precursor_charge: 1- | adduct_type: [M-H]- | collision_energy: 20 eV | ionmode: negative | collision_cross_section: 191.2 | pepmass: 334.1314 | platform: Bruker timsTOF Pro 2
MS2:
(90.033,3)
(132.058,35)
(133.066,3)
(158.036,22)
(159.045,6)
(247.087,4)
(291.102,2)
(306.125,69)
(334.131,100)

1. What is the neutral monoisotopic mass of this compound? 335.1382
2. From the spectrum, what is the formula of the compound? C18H17N5O2
3. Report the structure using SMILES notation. COc1cccc(C2CC2C(=O)Nc2cccc(-n3cnnn3)c2)c1
